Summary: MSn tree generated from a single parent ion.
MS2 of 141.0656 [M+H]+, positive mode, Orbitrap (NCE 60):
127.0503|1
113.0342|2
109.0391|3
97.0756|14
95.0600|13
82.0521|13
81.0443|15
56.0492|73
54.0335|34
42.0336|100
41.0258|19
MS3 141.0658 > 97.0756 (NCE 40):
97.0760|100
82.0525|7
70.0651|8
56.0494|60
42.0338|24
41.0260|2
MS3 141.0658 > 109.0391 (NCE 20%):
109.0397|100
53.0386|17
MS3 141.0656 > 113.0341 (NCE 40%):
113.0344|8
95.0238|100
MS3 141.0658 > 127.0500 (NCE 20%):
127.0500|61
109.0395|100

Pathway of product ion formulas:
C6H9N2O2+ -(CO2)-> C5H9N2+
C6H9N2O2+ -(CH4O)-> C5H5N2O+
C6H9N2O2+ -(C2H4)-> C4H5N2O2+
C6H9N2O2+ -(CH2)-> C5H7N2O2+
- what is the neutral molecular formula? C6H8N2O2
- Assigned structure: Cc1cnn(C)c1C(=O)O
